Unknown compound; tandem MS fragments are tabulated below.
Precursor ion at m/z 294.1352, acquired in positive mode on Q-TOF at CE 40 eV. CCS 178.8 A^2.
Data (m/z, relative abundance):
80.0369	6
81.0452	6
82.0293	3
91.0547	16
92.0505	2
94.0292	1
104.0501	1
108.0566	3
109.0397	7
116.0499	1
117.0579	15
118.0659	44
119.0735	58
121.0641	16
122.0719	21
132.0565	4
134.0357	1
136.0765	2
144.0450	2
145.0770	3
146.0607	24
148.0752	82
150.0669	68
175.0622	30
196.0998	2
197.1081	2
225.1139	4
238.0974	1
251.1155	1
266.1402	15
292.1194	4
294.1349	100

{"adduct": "[M+H]+", "neutral_losses": "CO (carbon monoxide) to 266.1402", "formula": "C16H15N5O", "smiles": "Cc1nc2ccc(NC(=O)c3ccnc(C4CC4)c3)cn2n1"}
